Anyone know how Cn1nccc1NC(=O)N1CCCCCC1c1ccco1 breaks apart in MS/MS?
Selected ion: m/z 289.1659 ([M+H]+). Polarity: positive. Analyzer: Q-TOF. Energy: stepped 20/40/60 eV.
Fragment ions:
mz=77.039 int=5 "C6H5+"
mz=79.055 int=5 "C6H7+"
mz=81.035 int=33 "C5H5O+"
mz=81.071 int=2 "C6H9+"
mz=91.055 int=5 "C7H7+"
mz=93.070 int=3 "C7H9+"
mz=96.056 int=4 "C4H6N3+"
mz=96.082 int=2 "C6H10N+"
mz=98.061 int=2 "C5H8NO+"
mz=98.072 int=11 "C4H8N3+"
mz=98.097 int=7 "C6H12N+"
mz=107.050 int=4 "C7H7O+"
mz=121.102 int=6 "C9H13+"
mz=124.051 int=100 "C5H6N3O+"
mz=138.128 int=2 "C9H16N+"
mz=149.097 int=14 "C10H13O+"
mz=164.107 int=4 "C10H14NO+"
mz=166.123 int=39 "C10H16NO+"
mz=192.103 int=12 "C11H14NO2+"
mz=289.167 int=54 "C15H21N4O2+"
CCS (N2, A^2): 166.7
